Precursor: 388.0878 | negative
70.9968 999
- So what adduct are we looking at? [M-H]-
- Formula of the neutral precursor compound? C20H15N5O2S
- Moieties: amide; benzene ring; pyridine; thiazole; pyrimidine
- Translate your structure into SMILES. Cc1nc(-c2ncccn2)sc1C(=O)Nc1ccc(Oc2cccnc2)cc1
- Which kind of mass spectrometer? Bruker timsTOF Pro 2
- Which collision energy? 60 eV
- Collision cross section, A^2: 204.0
